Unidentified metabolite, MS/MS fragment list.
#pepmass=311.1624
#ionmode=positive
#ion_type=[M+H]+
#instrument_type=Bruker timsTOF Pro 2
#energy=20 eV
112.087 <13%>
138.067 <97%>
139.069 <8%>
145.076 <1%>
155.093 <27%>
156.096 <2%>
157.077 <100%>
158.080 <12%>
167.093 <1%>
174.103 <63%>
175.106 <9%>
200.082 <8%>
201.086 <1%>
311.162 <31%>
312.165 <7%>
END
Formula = C16H18N6O
Smiles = Cn1nc(NC(=O)NCc2ncc(-c3ccccc3)[nH]2)cc1C
